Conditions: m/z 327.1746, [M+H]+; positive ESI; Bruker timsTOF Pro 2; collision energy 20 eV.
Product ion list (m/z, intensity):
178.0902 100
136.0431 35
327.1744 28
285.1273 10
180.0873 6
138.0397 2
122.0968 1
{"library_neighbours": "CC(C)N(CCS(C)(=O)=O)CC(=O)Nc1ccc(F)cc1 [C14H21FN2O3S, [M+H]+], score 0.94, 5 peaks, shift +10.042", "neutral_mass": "326.1664", "candidate_formulas": "C16H26N2O3S (+2.8 ppm), C12H25F2N4O2P (-3.1 ppm), C13H22N6O4 (-9.0 ppm); 37 CHNOPSFCl formulas within 10 ppm", "formula": "C16H26N2O3S", "precursor_ion": "C16H27N2O3S+", "rdbe": "5", "groups": "amide, sulfone, tertiary amine, benzene ring", "smiles": "CCc1cccc(NC(=O)CN(CCS(C)(=O)=O)C(C)C)c1"}
